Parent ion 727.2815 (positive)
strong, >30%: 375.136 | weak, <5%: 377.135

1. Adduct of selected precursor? [2M+Na]+
2. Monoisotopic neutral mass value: 352.1457
3. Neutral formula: C17H24N2O4S
4. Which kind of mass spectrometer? Bruker timsTOF Pro 2
5. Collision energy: 40 eV
6. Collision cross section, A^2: 263.7
